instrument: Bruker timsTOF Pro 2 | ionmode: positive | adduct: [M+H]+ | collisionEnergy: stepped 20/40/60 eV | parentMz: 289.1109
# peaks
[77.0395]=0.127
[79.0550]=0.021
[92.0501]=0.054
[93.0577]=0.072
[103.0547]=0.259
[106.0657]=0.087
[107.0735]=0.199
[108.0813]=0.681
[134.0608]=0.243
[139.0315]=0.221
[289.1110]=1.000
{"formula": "C16H17ClN2O", "smiles": "Cc1cnccc1CC(=O)NC(C)c1ccccc1Cl"}
